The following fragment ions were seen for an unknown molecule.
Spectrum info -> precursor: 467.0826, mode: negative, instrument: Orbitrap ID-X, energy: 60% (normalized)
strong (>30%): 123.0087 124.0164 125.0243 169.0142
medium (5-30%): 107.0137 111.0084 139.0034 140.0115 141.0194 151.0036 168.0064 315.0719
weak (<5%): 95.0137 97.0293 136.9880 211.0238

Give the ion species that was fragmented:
[M-H]-
What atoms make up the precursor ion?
C20H19O13-
Fragment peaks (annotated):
169.0142 C7H5O5-, 125.0243 C6H5O3-, 124.0164 C6H4O3-, 123.0087 C6H3O3-, 107.0137 C6H3O2-
What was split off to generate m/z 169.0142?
C13H14O8
Which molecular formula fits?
C20H20O13
Q: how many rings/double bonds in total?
11
How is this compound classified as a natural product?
Shikimates and Phenylpropanoids > Phenolic acids (C6-C1) > Gallotannins
Any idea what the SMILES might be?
Oc1cc(C(=O)OC2COC(COC(=O)c3cc(O)c(O)c(O)c3)C(O)C2O)cc(O)c1O
Proper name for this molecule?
Ginnalin a
